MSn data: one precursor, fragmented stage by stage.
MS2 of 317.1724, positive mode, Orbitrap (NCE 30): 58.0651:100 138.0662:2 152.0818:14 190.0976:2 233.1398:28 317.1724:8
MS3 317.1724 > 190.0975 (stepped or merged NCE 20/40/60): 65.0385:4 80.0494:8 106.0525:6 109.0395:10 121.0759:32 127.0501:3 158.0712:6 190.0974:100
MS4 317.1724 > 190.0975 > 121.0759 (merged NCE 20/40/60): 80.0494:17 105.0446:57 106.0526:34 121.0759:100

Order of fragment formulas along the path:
C15H21N6O2+ -(C5H9N3O)-> C10H12N3O+ -(C3H3NO)-> C7H9N2+
1. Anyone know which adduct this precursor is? [M+H]+
2. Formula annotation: C15H20N6O2
3. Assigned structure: COc1ccnc(N2CC3CN(Cc4nc(C)no4)CC3C2)n1
